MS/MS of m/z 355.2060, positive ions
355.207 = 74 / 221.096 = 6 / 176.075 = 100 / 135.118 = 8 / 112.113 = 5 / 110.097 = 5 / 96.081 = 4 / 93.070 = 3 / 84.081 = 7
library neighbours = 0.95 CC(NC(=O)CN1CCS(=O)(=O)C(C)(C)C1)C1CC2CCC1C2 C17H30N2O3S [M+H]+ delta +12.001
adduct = [M+H]+
formula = C18H30N2O3S
precursor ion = C18H31N2O3S+
fragments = 176.075 C7H14NO2S+, 135.118 C10H15+, 84.081 C5H10N+
name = 2-(1,1-dioxo-1lambda6,2-thiazolidin-2-yl)-3-methyl-N-{tricyclo[5.2.1.0,2,6]decan-8-yl}butanamide
smiles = C(=O)(NC1CC2CC1C1CCCC21)C(C(C)C)N1CCCS1(=O)=O
instrument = Bruker timsTOF Pro 2
collision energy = 20/40/60 eV combined
ccs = 185.1
